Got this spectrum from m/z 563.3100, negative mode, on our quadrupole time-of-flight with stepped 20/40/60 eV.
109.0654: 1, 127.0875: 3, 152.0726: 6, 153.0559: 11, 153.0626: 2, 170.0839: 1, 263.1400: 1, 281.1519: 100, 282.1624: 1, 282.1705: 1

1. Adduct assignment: [2M-H]-
2. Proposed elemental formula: C14H22N2O4
3. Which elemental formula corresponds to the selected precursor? C28H43N4O8-
4. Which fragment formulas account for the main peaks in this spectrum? 281.1519 C14H21N2O4-; 153.0559 C8H9O3-; 152.0726 C8H10NO2-; 127.0875 C6H11N2O-
5. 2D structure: NC(=O)C1CCCN(C(=O)C2CCCC(C(=O)O)C2)C1
6. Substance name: 3-(3-carbamoylpiperidine-1-carbonyl)cyclohexane-1-carboxylic acid
